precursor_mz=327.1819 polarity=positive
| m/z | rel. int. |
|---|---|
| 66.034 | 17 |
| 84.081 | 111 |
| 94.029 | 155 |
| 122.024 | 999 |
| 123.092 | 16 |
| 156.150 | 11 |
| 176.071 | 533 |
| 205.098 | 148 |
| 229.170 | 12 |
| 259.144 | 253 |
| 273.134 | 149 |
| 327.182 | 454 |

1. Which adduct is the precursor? [M+H]+
2. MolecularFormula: C18H22N4O2
3. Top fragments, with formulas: 259.144 C15H19N2O2+, 176.071 C10H10NO2+, 122.024 C6H4NO2+
4. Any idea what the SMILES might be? C(=O)(c1ccc(OCC2CC2)nc1)N1CCCC(n2ccnc2)C1
5. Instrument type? Bruker timsTOF Pro 2
6. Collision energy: 20/40/60 eV combined
7. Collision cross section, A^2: 189.1
